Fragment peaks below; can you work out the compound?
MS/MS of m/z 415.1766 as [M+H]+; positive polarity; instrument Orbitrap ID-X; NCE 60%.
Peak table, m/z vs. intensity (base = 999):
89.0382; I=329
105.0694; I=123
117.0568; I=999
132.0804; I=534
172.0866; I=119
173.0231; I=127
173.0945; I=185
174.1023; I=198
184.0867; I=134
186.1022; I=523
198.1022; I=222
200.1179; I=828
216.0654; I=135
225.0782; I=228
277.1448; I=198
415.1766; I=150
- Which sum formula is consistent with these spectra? C24H22N4O3
- Enter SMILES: Cc1ccc(-n2ccnc2N2CCN(C(=O)c3cc(=O)c4ccccc4o3)CC2)cc1
